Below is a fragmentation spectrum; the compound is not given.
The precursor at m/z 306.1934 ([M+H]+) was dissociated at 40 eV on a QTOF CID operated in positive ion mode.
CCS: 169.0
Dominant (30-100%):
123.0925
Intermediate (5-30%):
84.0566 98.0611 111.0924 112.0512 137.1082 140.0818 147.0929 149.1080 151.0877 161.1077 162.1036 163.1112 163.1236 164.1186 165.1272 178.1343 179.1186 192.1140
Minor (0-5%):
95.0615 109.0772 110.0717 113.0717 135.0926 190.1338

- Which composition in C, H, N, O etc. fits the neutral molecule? C15H23N5O2
- Any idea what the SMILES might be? C(C)c1nc(CNC2CCOC2c2c(C)nn(C)c2C)no1
- Compound: (2R,3S)-N-[(5-ethyl-1,2,4-oxadiazol-3-yl)methyl]-2-(1,3,5-trimethyl-1H-pyrazol-4-yl)oxolan-3-amine
